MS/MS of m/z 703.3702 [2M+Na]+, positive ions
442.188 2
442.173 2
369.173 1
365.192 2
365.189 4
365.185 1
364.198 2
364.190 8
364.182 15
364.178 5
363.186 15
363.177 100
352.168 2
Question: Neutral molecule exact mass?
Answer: 340.1899
Question: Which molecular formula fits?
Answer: C19H24N4O2
Question: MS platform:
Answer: Bruker timsTOF Pro 2
Question: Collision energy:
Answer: 40 eV
Question: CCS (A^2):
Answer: 253.1
